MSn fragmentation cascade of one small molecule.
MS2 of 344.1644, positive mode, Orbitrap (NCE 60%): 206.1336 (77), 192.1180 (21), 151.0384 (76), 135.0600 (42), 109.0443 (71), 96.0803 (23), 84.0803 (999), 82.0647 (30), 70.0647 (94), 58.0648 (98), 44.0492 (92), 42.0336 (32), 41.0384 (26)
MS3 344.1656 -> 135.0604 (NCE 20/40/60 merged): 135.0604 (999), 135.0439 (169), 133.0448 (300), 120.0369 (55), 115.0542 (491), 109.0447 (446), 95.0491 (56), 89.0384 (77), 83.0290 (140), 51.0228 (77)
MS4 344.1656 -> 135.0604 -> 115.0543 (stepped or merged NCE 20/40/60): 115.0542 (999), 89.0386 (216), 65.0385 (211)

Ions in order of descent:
C20H23FNO3+ -(C11H15NO3)-> C9H8F+ -(FH)-> C9H7+
ADDUCT	[M+H]+
FORMULA	C20H22FNO3
NAME	N-Methylparoxetine
SMILES	CN1CCC(c2ccc(F)cc2)C(COc2ccc3c(c2)OCO3)C1
